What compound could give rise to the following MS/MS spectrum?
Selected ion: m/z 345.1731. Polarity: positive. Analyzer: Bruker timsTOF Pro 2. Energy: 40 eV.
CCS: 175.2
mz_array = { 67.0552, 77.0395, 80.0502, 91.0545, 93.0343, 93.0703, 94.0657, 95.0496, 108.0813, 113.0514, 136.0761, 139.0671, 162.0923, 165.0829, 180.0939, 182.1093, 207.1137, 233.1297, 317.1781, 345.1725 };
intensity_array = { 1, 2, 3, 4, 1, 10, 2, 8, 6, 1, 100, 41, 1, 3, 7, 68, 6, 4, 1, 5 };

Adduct [M+H]+ -> M = 345.1731 - 1.0073 = 344.1658 Da
Formula: C18H21FN4O2, +2.8 ppm, RDBE 10 (one of 53 candidates at 10 ppm).
Fragment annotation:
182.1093 C9H13FN3+, loss of C9H9NO2
139.0671 C7H8FN2+, loss of C11H14N2O2
136.0761 C8H10NO+, loss of C10H12FN3O
95.0496 C6H7O+, loss of C12H15FN4O
93.0703 C7H9+, loss of C11H13FN4O2
Interpreted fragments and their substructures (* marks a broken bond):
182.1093 *N1CCN(c2ccc(F)cn2)CC1
136.0761 *C12CC3CC(C(=O)N1)C2C3
We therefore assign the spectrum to O=C1NC2(C(=O)N3CCN(c4ccc(F)cn4)CC3)CC3CC1C2C3, a compound of formula C18H21FN4O2.
